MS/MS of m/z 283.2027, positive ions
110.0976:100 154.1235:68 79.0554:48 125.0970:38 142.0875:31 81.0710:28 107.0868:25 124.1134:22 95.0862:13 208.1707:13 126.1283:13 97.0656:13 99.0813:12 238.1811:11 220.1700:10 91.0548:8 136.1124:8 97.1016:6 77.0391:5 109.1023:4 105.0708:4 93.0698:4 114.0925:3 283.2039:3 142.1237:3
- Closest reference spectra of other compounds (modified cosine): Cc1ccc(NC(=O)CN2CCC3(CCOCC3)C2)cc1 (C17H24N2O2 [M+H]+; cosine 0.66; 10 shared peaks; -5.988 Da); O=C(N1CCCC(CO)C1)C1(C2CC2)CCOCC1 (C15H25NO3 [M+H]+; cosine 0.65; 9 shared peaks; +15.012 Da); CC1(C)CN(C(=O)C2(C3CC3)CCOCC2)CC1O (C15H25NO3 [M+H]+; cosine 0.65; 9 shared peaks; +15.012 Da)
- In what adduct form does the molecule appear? [M+H]+
- Elemental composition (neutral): C15H26N2O3
- Which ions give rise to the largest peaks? 154.1235 C9H16NO+, 110.0976 C7H12N+, 79.0554 C6H7+
- Functional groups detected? amide, secondary amine
- Name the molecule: 4-[({1-oxaspiro[4.4]nonan-4-yl}amino)methyl]oxane-4-carboxamide
- Identify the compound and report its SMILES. NC(=O)C1(CNC2CCOC23CCCC3)CCOCC1
- Instrument: Bruker timsTOF Pro 2
- CE: 40 eV
